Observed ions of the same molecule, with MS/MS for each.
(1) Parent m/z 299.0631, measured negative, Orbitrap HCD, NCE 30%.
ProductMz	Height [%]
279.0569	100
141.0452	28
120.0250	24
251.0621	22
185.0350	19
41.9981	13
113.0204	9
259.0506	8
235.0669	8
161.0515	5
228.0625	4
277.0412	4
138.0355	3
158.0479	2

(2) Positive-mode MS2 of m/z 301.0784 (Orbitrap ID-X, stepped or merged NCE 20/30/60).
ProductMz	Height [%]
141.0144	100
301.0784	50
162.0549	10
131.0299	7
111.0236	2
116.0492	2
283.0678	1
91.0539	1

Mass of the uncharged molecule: 300.0704 from 299.0631 as [M-H]-, 300.0711 from 301.0784 as [M+H]+.
Question: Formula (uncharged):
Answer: C16H10F2N2O2
Question: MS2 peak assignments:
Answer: from the [M+H]+ precursor, 141.0144 C7H3F2O+
Question: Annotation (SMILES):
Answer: O=C(Nc1nc(-c2ccccc2)co1)c1ccc(F)cc1F
